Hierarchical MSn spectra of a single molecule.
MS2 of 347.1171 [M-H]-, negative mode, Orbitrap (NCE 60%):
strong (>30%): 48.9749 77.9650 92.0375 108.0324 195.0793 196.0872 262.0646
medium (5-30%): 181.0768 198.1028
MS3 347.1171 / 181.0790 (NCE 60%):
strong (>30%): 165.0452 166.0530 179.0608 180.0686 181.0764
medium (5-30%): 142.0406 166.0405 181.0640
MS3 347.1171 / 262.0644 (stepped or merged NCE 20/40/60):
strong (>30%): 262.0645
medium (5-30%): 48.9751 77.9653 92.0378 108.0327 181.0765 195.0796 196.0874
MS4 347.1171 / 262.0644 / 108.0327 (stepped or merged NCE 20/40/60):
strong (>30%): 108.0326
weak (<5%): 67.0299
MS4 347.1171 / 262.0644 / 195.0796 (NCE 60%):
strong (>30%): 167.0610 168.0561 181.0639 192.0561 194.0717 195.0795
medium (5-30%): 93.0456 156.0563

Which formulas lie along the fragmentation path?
C16H19N4O3S-, minus C4H7NO gives C12H12N3O2S-
- Top-ranked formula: C16H20N4O3S
- Which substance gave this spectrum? Torasemide
- Connectivity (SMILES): Cc1cccc(Nc2ccncc2S(=O)(=O)NC(=O)NC(C)C)c1
